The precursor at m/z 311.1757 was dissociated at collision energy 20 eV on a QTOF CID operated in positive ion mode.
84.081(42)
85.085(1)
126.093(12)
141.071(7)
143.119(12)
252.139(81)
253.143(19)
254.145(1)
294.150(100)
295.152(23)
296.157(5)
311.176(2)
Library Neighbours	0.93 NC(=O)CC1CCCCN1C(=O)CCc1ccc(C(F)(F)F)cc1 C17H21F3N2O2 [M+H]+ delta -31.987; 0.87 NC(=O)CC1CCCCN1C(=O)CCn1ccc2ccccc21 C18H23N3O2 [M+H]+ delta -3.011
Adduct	[M+H]+
Candidate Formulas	C19H22N2O2 (+1.0 ppm), C16H26ClF3 (+2.9 ppm), C14H23ClN6 (+3.7 ppm), C13H24F2N2O4 (-6.4 ppm), C17H21F3N2 (+8.8 ppm); 26 CHNOPSFCl formulas within 10 ppm
Formula	C19H22N2O2
Precursor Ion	C19H23N2O2+
Fragments	294.150 C19H20NO2+; 252.139 C17H18NO+; 84.081 C5H10N+
Diagnostic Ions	84.081 = tetrahydropyridinium (piperidine type)
Smiles	C(C(N)=O)C1CCCCN1C(=O)Cc1cccc2ccccc12
